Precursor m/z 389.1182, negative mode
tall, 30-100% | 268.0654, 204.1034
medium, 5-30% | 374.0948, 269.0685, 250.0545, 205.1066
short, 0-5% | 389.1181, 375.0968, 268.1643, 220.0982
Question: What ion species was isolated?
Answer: [M-H]-
Question: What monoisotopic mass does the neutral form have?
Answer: 390.1249
Question: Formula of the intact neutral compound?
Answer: C19H22N2O5S
Question: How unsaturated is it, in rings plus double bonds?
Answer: 10
Question: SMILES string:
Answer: c1cc(OC)ccc1NS(=O)(=O)c1cc(C(=O)N2CCOCC2)ccc1C
Question: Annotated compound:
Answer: N-(4-methoxyphenyl)-2-methyl-5-(morpholine-4-carbonyl)benzene-1-sulfonamide
Question: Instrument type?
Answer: Bruker timsTOF Pro 2
Question: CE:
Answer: 40 eV
Question: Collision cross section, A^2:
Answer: 188.0
